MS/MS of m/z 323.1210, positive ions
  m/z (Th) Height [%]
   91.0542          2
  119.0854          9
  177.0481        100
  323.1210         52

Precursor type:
[M+H]+
Molecular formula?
C19H18N2OS
Precursor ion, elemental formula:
C19H19N2OS+
What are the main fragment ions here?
177.0481 C9H9N2S+, 119.0854 C9H11+
Functional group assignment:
amide; benzene ring; thiazole
What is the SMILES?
c1ccc(-c2csc(NC(=O)C(CC)c3ccccc3)n2)cc1
Instrument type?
Orbitrap ID-X
CE:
NCE 20%
